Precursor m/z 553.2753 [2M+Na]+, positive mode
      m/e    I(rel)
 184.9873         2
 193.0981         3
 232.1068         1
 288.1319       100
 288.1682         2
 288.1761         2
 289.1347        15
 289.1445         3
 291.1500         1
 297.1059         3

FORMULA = C13H19N3O3
SMILES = c12c(c(C(=O)NC3COC3)nn1C)CC(C)OC2C
NAME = rac-(5R,7S)-1,5,7-trimethyl-N-(oxetan-3-yl)-1H,4H,5H,7H-pyrano[3,4-c]pyrazole-3-carboxamide
INSTRUMENT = Bruker timsTOF Pro 2
COLLISION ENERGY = 60 eV
CCS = 231.6
